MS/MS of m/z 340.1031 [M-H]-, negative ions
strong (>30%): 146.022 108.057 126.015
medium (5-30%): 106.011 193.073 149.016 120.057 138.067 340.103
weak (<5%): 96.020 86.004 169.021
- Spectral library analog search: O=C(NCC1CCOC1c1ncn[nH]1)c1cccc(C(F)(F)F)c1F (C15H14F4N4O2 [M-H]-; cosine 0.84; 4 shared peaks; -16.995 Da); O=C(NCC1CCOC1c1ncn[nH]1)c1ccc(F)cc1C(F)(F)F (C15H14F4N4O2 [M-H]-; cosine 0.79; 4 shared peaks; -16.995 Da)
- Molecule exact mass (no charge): 341.1100
- Which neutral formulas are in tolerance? C14H14F3N5O2 (+1.2 ppm), C16H20FNO4S (+2.0 ppm), C12H19N7OS2 (+3.3 ppm), C14H19F4NO2S (+9.1 ppm); 67 CHNOPSFCl formulas within 10 ppm
- Top-ranked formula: C14H14F3N5O2
- Structure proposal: O=C(NCC1CCOC1c1ncn[nH]1)c1ncccc1C(F)(F)F
- Instrument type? Bruker timsTOF Pro 2
- Energy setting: 40 eV
- CCS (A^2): 172.9
